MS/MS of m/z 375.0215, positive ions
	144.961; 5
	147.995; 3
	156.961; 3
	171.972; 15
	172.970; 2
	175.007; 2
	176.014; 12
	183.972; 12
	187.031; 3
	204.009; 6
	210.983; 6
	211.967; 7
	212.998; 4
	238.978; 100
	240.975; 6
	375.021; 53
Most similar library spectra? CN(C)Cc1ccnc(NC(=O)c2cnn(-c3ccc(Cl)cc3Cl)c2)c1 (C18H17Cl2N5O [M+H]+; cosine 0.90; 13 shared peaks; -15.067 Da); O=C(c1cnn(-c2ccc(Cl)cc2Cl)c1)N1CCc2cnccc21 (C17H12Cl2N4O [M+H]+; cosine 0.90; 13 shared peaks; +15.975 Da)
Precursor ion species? [M+H]+
Based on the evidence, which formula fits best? C17H9Cl2FN4O
SMILES: N#Cc1cc(F)ccc1NC(=O)c1cnn(-c2ccc(Cl)cc2Cl)c1
Instrument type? Bruker timsTOF Pro 2
Energy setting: stepped 20/40/60 eV
CCS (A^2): 193.7
